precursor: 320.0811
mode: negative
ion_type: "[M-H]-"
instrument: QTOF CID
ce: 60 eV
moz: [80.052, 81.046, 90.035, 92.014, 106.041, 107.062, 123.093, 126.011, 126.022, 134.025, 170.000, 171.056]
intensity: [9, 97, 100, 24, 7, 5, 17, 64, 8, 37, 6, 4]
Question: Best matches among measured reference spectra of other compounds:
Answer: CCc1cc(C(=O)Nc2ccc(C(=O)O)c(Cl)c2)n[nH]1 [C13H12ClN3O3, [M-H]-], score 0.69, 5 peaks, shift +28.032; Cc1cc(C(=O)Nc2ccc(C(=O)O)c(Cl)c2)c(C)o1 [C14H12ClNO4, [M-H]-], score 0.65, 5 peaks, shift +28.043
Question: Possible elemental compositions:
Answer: C12H19NO7S (+0.5 ppm), C15H16ClN3O3 (+1.1 ppm), C9H20FNO8S (-3.1 ppm), C8H10F3N9O2 (-8.0 ppm); 66 CHNOPSFCl formulas within 10 ppm
Question: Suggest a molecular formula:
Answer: C15H16ClN3O3
Question: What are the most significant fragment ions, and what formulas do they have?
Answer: 134.025 C7H4NO2-; 126.011 C6H5ClN-; 92.014 C5H2NO-; 90.035 C6H4N-; 81.046 C4H5N2-
Question: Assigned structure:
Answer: Cc1c(C(=O)Nc2ccc(C(=O)O)c(Cl)c2)cnn1C(C)C
